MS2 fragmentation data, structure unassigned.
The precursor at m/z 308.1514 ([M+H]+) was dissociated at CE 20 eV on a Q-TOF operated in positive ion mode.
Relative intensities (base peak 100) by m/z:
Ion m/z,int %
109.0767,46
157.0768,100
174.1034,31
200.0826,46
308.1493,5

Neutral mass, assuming [M+H]+: 308.1514 - 1.0073 = 307.1441 Da.
At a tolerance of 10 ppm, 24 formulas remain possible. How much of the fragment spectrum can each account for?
C14H18FN5O2 -1.1 ppm, 100%
C9H19ClFN9 +1.7 ppm, 100%
C17H17N5O +2.6 ppm, 100%
Rather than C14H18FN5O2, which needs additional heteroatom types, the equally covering C17H17N5O is selected (+2.6 ppm, RDBE 12).
Product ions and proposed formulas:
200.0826 C11H10N3O+, loss of C6H8N2
174.1034 C10H12N3+, loss of C7H6N2O
157.0768 C10H9N2+, loss of C7H9N3O
109.0767 C6H9N2+, loss of C11H9N3O
Proposed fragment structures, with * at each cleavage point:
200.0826 *C(=O)NCc1ccccc1-n1cccn1
174.1034 *NCc1ccccc1-n1cccn1
157.0768 *Cc1ccccc1-n1cccn1
109.0767 *NCc1cccnc1
Record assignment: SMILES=O=C(NCc1cccnc1)NCc1ccccc1-n1cccn1; formula=C17H17N5O
